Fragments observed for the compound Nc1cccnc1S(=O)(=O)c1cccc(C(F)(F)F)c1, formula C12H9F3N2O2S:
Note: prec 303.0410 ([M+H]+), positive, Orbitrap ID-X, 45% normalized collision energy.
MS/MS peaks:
mass_to_charge = [110.047, 111.055, 93.044, 82.052, 303.041, 81.044, 66.033, 55.041]
i = [100, 58, 58, 24, 13, 4, 2, 2]
ion = ["", "", "C5H5N2+", "", "", "", "", ""]
